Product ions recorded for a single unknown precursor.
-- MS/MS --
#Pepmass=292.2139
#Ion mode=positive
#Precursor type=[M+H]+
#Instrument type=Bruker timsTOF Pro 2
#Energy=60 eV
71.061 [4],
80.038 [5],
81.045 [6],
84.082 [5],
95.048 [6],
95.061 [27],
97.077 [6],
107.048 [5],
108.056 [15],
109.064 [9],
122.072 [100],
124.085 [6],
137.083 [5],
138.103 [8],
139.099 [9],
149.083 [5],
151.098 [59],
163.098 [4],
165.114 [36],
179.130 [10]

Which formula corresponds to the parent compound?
C15H25N5O
Structure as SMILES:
CC(C)C(=O)N1CCCN(c2ccnc(N(C)C)n2)CC1
Which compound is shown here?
1-{4-[2-(dimethylamino)pyrimidin-4-yl]-1,4-diazepan-1-yl}-2-methylpropan-1-one
